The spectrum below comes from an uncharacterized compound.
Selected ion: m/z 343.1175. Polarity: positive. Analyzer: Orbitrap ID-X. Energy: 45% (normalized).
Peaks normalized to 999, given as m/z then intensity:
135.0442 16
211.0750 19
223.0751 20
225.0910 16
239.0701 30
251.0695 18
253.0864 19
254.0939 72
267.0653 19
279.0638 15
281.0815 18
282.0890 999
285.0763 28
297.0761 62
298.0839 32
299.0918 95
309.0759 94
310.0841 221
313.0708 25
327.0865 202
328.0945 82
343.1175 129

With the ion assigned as [M+H]+, the free molecule has mass 343.1175 - 1.0073 = 342.1102.
Formula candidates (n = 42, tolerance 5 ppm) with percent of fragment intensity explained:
C19H18O6 -0.3 ppm, 94%
C10H20FN4O6P -0.7 ppm, 96%
C9H16F2N6O6 +0.8 ppm, 93%
Fragment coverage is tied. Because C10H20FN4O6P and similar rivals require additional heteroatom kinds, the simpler C19H18O6 is chosen (-0.3 ppm; RDBE 11).
Peak-by-peak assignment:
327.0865 C18H15O6+, loss of CH4
310.0841 C18H14O5+, loss of CH5O
309.0759 C18H13O5+, loss of CH6O
299.0918 C17H15O5+, loss of C2H4O
282.0890 C17H14O4+, loss of C2H5O2
Matched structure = Tetramethylkaempferol, C19H18O6, COc1ccc(-c2oc3cc(OC)cc(OC)c3c(=O)c2OC)cc1
Caveat: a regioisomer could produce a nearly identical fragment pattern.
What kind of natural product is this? Shikimates and Phenylpropanoids / Flavonoids
